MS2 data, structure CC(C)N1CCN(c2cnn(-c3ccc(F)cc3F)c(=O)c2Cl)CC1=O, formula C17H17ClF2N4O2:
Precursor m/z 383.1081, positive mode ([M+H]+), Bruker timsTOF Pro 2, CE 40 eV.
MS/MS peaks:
peak_list = {141.026: 16, 270.024: 16, 277.090: 28, 313.067: 22, 341.062: 100, 383.109: 52}
CCS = 186.7
